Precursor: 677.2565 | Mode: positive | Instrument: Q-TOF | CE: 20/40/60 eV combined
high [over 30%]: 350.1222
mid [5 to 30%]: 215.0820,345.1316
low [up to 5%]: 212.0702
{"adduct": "[2M+Na]+", "neutral_mass": "327.1331", "formula": "C16H17N5O3", "groups": "amide; methoxy; benzene ring; pyrazole", "smiles": "COc1ccccc1-n1ncc(C(=O)N(C)Cc2ncon2)c1C"}
